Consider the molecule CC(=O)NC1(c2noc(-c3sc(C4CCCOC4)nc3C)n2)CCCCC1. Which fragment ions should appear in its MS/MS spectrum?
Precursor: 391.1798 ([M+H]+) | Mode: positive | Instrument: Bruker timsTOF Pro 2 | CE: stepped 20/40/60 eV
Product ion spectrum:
tall (30-100%):
98.097 182.064 210.059 252.081 332.143 391.181
medium (5-30%):
79.054 81.070 126.002 140.107 152.018 152.053 334.142
Ion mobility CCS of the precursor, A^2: 199.0
